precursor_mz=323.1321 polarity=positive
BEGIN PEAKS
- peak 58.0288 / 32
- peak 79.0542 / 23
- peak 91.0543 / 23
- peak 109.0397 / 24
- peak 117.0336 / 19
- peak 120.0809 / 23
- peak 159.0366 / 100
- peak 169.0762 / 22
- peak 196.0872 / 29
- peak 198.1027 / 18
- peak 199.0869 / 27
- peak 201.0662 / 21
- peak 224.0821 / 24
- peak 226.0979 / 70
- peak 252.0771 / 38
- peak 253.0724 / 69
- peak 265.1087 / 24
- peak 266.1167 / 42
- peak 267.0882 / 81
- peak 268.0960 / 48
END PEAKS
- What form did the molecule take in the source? [M+H]+
- Candidate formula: C15H16F2N4O2
- Assign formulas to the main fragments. 267.0882 C14H11N4O2+; 226.0979 C13H12N3O+; 159.0366 C6H5F2N2O+
- Structural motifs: amide, benzene ring, pyrazole
- Tentative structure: CNC(=O)c1ccc(C)c(NC(=O)c2cn(C)nc2C(F)F)c1
- Instrument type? Orbitrap ID-X
- Which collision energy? 60% (normalized)
